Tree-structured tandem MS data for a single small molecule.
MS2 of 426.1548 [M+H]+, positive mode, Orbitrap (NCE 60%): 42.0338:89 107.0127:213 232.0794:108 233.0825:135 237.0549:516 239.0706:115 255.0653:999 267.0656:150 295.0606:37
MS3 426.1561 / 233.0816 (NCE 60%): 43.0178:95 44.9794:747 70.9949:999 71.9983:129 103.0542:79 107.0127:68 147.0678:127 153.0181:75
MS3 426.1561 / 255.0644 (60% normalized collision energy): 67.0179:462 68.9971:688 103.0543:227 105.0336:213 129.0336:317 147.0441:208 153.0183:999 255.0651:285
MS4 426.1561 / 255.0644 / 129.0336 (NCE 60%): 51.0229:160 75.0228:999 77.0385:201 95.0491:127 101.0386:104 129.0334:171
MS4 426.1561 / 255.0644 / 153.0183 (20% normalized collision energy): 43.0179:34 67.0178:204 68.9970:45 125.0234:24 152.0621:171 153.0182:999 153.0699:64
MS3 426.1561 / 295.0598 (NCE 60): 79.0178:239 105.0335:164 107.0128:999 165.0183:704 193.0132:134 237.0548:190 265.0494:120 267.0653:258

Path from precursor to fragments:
C23H24NO7+, minus C8H13NO3 gives C15H11O4+, minus C8H6 gives C7H5O4+
C23H24NO7+, minus C6H13NO2 gives C17H11O5+
Best-fit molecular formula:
C23H23NO7
What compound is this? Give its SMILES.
CC(C)CC(NC(=O)COc1cc(O)c2c(=O)cc(-c3ccccc3)oc2c1)C(=O)O
